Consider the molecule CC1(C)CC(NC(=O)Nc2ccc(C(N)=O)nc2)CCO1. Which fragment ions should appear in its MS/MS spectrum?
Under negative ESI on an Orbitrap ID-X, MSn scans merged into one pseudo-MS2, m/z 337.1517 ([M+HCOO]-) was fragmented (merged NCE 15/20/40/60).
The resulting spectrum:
+++, over 30%: m/z 93.0458, 136.0514, 291.1463
++, 5 to 30%: m/z 41.9984, 66.0349
+, up to 5%: m/z 118.0412
